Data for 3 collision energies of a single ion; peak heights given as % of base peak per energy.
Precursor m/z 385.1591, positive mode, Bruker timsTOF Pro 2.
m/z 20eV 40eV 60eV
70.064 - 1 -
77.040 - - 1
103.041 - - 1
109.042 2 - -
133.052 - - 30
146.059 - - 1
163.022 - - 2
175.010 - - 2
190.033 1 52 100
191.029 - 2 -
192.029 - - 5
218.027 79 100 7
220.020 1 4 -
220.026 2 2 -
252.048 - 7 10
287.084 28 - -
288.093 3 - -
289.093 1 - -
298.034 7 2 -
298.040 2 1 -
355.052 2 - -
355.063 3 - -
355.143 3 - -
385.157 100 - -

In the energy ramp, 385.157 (C21H25N2O3S+) starts as the base peak and 190.033 (C10H8NOS+) ends as it.
Question: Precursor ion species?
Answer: [M+H-H2O]+
Question: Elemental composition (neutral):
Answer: C21H26N2O4S
Question: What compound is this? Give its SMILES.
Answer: COc1ccc(-c2ncc(C(=O)N3CCCC3C3COCCC3(C)O)s2)cc1
Question: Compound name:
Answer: 3-{1-[2-(4-methoxyphenyl)-1,3-thiazole-5-carbonyl]pyrrolidin-2-yl}-4-methyloxan-4-ol
